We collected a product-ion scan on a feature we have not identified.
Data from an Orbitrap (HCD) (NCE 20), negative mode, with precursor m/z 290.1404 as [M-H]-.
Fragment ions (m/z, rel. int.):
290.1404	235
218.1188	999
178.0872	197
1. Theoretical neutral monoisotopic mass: 291.1471
2. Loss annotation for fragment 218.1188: C3H4O2
3. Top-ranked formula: C16H21NO4
4. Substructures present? carboxylic acid, amide, benzene ring
5. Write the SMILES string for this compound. O=C(O)CCN(Cc1ccccc1)C(=O)C1CCOCC1
